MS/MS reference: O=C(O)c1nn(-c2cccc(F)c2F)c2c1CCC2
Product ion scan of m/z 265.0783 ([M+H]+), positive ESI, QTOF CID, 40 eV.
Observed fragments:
140.032 (11), 153.039 (89), 191.042 (12), 219.073 (14), 245.053 (7), 247.068 (100)
Ion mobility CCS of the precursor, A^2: 154.7
